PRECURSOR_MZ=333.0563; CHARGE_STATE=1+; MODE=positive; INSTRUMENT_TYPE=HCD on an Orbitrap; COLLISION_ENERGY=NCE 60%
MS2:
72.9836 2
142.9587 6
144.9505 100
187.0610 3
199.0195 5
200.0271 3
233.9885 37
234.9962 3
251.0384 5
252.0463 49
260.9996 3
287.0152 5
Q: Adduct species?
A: [M+H]+
Q: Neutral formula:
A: C15H13ClN4OS
Q: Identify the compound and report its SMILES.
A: O=C(Nc1cccn2c(C3CCC3)nnc12)c1ccc(Cl)s1
Q: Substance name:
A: 5-CHLORO-N-{3-CYCLOBUTYL-[1,2,4]TRIAZOLO[4,3-A]PYRIDIN-8-YL}THIOPHENE-2-CARBOXAMIDE
